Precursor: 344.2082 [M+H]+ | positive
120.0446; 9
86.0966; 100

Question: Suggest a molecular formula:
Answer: C18H25N5O2
Question: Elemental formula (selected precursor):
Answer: C18H26N5O2+
Question: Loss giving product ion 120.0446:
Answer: C11H20N4O
Question: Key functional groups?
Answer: amide; tertiary amine; pyridine; pyrrolidine
Question: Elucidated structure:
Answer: CCN(CC)CC12COCC1CN(C(=O)c1nnn3ccccc13)C2
Question: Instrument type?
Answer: Orbitrap ID-X
Question: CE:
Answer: NCE 30
